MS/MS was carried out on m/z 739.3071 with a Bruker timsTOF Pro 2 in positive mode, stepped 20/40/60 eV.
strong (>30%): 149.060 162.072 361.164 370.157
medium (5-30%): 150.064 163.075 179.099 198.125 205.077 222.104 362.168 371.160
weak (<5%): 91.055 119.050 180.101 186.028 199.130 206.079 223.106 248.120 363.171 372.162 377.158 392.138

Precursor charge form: [2M+H]+. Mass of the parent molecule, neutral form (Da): 369.1489. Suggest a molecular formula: C20H20FN3O3. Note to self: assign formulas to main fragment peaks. 248.120 C13H15FN3O+, 222.104 C11H13FN3O+, 205.077 C11H10FN2O+, 162.072 C10H9FN+, 149.060 C9H9O2+. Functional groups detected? urea; benzene ring; indole; aryl fluoride. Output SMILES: CC(NC(=O)NCCc1c[nH]c2ccc(F)cc12)c1ccc2c(c1)OCO2.
